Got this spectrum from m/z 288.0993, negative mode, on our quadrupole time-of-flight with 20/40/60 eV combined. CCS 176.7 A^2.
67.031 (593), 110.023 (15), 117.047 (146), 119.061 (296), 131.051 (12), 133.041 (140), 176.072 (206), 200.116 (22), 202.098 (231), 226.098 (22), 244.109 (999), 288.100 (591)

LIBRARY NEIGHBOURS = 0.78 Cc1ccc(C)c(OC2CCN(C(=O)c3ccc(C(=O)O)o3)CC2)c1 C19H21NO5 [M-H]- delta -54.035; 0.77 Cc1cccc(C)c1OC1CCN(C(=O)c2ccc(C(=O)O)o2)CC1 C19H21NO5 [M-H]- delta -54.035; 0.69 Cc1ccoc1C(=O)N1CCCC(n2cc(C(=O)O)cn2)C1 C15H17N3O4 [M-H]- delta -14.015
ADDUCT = [M-H]-
FORMULA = C14H15N3O4
SMILES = O=C(O)c1cnn(C2CCCN(C(=O)c3ccco3)C2)c1
NAME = 1-[1-(furan-2-carbonyl)piperidin-3-yl]-1H-pyrazole-4-carboxylic acid
